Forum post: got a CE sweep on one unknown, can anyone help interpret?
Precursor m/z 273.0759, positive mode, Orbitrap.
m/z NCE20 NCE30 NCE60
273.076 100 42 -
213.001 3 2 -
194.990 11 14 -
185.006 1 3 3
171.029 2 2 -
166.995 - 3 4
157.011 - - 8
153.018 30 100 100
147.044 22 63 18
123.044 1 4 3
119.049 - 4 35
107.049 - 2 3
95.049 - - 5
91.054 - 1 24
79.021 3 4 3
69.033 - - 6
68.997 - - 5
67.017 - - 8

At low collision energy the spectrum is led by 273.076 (C15H13O5+); at high energy, 153.018 (C7H5O4+) takes over.
{"adduct": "[M+H]+", "fragments": "153.018 C7H5O4+; 147.044 C9H7O2+; 119.049 C8H7O+; 91.054 C7H7+", "formula": "C15H12O5", "class": "Phenylpropanoids and polyketides / Linear 1,3-diarylpropanoids", "np_class": "Shikimates and Phenylpropanoids; Flavonoids; Chalcones", "name": "naringenin chalcone", "smiles": "O=C(C=Cc1ccc(O)cc1)c1c(O)cc(O)cc1O", "reported_from": "Streptomyces venezuelae, Salvia xalapensis, Salvia leucantha, among others"}
